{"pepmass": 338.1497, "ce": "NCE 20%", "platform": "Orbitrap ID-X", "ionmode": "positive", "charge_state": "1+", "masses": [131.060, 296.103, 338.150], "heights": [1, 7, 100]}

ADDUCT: [M+H]+
NEUTRAL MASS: 337.1426
FORMULA: C19H19N3O3
PRECURSOR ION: C19H20N3O3+
FRAGMENTS: 296.103 C16H14N3O3+
NEUTRAL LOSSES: C3H6 (propene) to 296.103
SMILES: CC(C)n1cnc2cc(CNC(=O)c3ccc4c(c3)OCO4)ccc21
NAME: N-{[1-(PROPAN-2-YL)-1H-1,3-BENZODIAZOL-5-YL]METHYL}-2H-1,3-BENZODIOXOLE-5-CARBOXAMIDE
